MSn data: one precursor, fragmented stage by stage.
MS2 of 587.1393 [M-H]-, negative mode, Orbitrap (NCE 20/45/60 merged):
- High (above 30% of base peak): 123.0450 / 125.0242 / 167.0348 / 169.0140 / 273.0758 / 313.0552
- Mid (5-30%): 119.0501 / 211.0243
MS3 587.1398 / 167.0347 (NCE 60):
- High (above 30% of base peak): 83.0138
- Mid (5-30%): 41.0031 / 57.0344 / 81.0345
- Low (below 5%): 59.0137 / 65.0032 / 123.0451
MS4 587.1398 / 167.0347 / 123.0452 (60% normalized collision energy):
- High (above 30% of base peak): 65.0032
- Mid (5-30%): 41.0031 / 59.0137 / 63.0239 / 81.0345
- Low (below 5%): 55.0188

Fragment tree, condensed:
C28H27O14-, minus C20H20O10 gives C8H7O4-, minus CO2 gives C7H7O2-
formula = C28H28O14
class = Flavonoid glycosides
smiles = c1(O)c(O)cc(C(=O)OCC2OC(Oc3cc(O)c(C(=O)CCc4ccc(O)cc4)c(O)c3)C(O)C(O)C2O)cc1O
